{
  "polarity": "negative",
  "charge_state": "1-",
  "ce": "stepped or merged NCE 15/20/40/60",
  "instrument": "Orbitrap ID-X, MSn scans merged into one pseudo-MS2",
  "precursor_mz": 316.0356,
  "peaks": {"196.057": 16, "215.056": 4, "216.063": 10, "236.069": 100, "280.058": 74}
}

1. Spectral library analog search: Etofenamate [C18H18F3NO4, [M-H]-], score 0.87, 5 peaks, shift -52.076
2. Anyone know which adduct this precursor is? [M+Cl]-
3. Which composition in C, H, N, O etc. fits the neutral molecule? C14H10F3NO2
4. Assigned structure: c1cc(C(=O)O)ccc1Nc1ccc(C(F)(F)F)cc1
5. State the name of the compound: 4-((4-(Trifluoromethyl)phenyl)amino)benzoic acid
